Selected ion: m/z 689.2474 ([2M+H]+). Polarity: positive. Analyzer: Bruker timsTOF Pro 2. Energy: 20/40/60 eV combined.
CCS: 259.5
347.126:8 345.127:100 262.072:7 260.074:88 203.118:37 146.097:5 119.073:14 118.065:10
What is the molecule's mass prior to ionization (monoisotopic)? 344.1195
Which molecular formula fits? C18H20N2O3S
Main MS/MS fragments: 345.127 C18H21N2O3S+; 260.074 C14H14NO2S+; 203.118 C12H15N2O+; 119.073 C8H9N+; 118.065 C8H8N+
What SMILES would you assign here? O=C(CNc1cccc(CS(=O)(=O)c2ccccc2)c1)NC1CC1
